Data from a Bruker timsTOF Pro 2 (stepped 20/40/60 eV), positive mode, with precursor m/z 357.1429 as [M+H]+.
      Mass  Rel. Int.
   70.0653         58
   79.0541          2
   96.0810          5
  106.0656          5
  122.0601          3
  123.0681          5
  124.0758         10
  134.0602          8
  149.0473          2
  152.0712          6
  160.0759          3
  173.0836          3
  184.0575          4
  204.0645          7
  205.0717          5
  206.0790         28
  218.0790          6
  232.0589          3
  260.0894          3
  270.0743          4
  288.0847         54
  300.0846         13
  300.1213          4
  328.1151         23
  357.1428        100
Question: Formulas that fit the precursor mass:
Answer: C20H21FN2OS (-0.7 ppm), C17H19F3N2O3 (+2.4 ppm), C17H22F2N2O2S (-3.9 ppm), C15H18F6N2O (+9.2 ppm), C18H25ClO5 (-9.6 ppm); 80 CHNOPSFCl formulas within 10 ppm
Question: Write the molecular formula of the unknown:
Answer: C17H19F3N2O3
Question: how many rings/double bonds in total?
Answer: 8
Question: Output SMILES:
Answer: Cc1ccc(NC(=O)C2CC(=O)N(C3CC3)C2)c(OCC(F)(F)F)c1
